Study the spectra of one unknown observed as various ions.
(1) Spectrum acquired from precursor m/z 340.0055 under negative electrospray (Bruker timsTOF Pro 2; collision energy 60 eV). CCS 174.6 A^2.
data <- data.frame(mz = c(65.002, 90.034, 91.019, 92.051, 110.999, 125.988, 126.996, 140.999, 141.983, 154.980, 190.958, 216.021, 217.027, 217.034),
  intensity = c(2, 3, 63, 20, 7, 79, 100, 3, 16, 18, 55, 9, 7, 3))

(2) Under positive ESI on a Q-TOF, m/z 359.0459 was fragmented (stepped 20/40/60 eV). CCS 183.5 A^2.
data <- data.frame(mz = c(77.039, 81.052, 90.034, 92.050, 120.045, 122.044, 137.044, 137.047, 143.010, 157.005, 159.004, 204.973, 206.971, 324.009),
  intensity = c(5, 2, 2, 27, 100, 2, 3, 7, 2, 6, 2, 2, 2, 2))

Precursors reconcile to 341.0128 from 340.0055 as [M-H]-, 341.0121 from 359.0459 as [M+NH4]+.
formula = C14H12ClNO5S
fragments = from the [M-H]- precursor, 190.958 C6H4ClO3S-, 154.980 C6H3O3S-, 126.996 C6H4ClO-, 92.051 C6H6N-, 91.019 C6H3O-
smiles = COc1cc(S(=O)(=O)Nc2cccc(C(=O)O)c2)ccc1Cl
name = 3-(4-chloro-3-methoxybenzenesulfonamido)benzoic acid
